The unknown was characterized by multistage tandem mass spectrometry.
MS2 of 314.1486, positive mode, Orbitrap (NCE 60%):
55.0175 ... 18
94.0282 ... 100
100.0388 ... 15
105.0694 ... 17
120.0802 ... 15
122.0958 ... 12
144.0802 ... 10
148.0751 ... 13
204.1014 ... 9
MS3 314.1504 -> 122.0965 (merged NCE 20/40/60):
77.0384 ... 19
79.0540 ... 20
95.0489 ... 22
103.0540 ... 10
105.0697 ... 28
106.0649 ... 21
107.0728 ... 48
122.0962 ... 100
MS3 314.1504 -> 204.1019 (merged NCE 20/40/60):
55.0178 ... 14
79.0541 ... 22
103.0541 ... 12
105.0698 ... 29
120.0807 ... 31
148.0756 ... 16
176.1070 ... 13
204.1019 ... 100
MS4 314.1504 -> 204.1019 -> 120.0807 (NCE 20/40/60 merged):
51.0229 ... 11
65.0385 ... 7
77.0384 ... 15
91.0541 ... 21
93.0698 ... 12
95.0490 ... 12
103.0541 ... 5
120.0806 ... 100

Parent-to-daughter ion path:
C17H20N3O3+ -(C9H8N2O3)-> C8H12N+
C17H20N3O3+ -(C5H6N2O)-> C12H14NO2+ -(C4H4O2)-> C8H10N+
Question: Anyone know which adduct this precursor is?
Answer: [M+H]+
Question: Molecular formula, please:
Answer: C17H19N3O3
Question: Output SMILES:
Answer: C(CC(=O)NN=Cc1ccco1)C(=O)Nc1ccc(C)cc1C
